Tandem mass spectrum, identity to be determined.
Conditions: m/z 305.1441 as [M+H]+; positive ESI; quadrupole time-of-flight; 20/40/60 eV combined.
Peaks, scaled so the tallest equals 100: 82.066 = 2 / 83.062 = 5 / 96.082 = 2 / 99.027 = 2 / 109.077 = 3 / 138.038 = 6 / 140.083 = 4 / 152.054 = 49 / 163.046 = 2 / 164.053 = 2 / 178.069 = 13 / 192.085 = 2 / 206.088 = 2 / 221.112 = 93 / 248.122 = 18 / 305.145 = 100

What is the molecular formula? C15H20N4OS. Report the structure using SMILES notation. Cc1nonc1CN1CCCC(c2nc3c(s2)CCC3)C1.
